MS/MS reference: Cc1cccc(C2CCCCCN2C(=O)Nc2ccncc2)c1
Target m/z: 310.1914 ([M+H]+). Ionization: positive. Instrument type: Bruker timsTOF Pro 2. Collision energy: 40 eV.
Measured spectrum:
m/z (Th),rel_int
105.070,100
95.061,70
121.040,49
131.086,36
216.139,27
198.128,16
119.050,15
96.081,11
145.102,9
188.144,8
98.060,8
143.086,7
119.086,6
81.070,6
171.117,6
170.097,6
